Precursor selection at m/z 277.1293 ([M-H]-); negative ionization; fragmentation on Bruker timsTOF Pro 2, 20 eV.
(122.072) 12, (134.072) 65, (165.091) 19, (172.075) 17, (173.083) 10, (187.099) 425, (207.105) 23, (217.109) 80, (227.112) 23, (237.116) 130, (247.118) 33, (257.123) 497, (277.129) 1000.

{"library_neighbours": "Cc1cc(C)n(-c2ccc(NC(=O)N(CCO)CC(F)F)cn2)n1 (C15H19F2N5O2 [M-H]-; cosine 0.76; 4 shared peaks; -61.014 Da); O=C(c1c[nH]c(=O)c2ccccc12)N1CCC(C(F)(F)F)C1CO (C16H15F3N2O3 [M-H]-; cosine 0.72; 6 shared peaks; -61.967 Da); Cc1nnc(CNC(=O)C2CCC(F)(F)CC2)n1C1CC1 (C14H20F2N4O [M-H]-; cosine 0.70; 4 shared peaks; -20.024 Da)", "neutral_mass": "278.1354", "formula": "C11H17F3N4O", "smiles": "Cc1n[nH]c(C2CCOC2CN(C)CC(F)(F)F)n1", "name": "methyl({[(2S,3S)-3-(3-methyl-1H-1,2,4-triazol-5-yl)oxolan-2-yl]methyl})(2,2,2-trifluoroethyl)amine"}
